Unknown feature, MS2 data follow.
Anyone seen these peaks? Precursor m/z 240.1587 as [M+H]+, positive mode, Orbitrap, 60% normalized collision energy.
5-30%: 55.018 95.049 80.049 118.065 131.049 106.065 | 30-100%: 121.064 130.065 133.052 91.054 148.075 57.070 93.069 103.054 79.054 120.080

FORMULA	C13H21NO3
GROUPS	phenol, alcohol, secondary amine, benzene ring
SMILES	CC(C)(C)NCC(O)c1ccc(O)c(CO)c1
NAME	Salbutamol
